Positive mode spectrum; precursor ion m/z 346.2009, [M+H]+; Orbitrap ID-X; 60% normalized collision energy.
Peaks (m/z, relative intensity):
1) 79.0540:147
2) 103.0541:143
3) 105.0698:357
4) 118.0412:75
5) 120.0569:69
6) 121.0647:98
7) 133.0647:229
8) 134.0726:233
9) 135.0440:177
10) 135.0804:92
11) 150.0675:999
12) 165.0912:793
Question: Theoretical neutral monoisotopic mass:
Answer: 345.1940
Question: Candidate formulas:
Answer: C18H29F2NOS (-0.5 ppm), C20H27NO4 (-1.1 ppm), C11H29FN5O4P (-1.4 ppm), C13H27N7O2S (-3.1 ppm), C21H23N5 (-5.0 ppm); 17 CHNOPSFCl formulas within 5 ppm
Question: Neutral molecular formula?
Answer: C20H27NO4
Question: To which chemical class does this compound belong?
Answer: Benzene and substituted derivatives / Methoxybenzenes
Question: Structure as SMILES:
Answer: COc1cc(CCNCC(O)COc2cccc(C)c2)ccc1OC
Question: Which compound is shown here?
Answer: Bevantolol
